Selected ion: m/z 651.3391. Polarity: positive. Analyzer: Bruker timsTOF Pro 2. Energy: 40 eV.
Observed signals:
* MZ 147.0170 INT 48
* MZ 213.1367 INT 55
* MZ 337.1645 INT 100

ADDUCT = [2M+Na]+
NEUTRAL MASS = 314.1743
FORMULA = C17H22N4O2
FRAGMENTS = 337.1645 C17H22N4NaO2+; 213.1367 C12H18N2Na+; 147.0170 C5H4N2NaO2+
SMILES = Cc1cc(NC(=O)N2CCN(c3cccc(C)c3C)CC2)no1
